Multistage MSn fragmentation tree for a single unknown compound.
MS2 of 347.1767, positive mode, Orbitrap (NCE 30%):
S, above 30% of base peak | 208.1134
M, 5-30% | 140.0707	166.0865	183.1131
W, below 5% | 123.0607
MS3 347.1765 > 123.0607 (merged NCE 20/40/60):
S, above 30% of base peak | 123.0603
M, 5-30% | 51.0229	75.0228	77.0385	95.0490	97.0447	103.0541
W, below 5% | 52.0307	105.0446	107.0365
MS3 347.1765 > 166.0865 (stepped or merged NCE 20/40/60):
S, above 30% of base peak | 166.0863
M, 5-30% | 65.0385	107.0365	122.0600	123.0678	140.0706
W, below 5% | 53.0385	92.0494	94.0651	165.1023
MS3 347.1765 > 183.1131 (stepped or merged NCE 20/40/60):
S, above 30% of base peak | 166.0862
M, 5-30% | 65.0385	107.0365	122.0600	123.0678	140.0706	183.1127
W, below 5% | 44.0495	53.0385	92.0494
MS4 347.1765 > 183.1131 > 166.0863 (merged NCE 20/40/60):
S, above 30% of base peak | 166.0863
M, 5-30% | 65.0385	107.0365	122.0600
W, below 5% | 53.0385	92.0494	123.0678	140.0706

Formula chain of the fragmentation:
C19H24FN2O3+ -(C11H16N2O3)-> C8H8F+
C19H24FN2O3+ -(C10H12FNO)-> C9H12NO2+
C19H24FN2O3+ -(C10H9FO)-> C9H15N2O2+ -(H3N)-> C9H12NO2+
adduct	[M+H]+
formula	C19H23FN2O3
smiles	n1(CCNC(=O)CCc2ccc(F)c(C)c2)c(C)cc(OC)cc1=O
